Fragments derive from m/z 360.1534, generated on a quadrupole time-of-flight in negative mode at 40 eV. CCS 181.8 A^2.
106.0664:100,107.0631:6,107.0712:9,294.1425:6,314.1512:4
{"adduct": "[M+HCOO]-", "neutral_mass": "315.1558", "candidate_formulas": "C15H20F3N3O (-2.1 ppm), C10H26FN5OS2 (-3.4 ppm), C17H24ClF2N (-4.2 ppm); 31 CHNOPSFCl formulas within 10 ppm", "formula": "C15H20F3N3O", "precursor_ion": "C16H21F3N3O3-", "neutral_losses": "CH2O2 (formic acid from the adduct) to 314.1512", "groups": "amide; tertiary amine; pyridine; piperidine; trifluoromethyl", "name": "2-(pyridin-3-yl)-N-[1-(2,2,2-trifluoroethyl)piperidin-4-yl]propanamide", "smiles": "CC(C(=O)NC1CCN(CC(F)(F)F)CC1)c1cccnc1"}
